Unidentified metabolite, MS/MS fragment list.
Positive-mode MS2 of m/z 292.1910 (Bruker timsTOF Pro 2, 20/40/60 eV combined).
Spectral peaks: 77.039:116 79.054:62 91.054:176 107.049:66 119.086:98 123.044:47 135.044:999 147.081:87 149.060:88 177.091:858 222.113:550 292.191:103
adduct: [M+H]+
neutral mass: 291.1834
precursor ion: C17H26NO3+
diagnostic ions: 91.054 = benzyl/tropylium, 77.039 = phenyl
formula: C17H25NO3
smiles: CCC(C)(C)NC(=O)COc1cccc2c1OC(C)(C)C2
